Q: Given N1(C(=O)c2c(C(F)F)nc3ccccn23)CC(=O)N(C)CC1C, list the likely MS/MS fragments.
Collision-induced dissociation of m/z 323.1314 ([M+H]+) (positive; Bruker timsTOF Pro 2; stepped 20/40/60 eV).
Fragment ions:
323.1329 (1.00) / 195.0373 (0.29) / 177.0467 (0.28) / 303.1262 (0.27) / 275.1312 (0.14) / 127.0874 (0.10) / 283.1201 (0.09) / 149.0519 (0.09) / 255.1251 (0.08) / 186.0670 (0.07) / 226.0980 (0.06) / 212.0823 (0.05) / 168.0548 (0.05) / 111.0927 (0.04) / 167.0426 (0.04) / 169.0636 (0.04)
CCS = 169.1
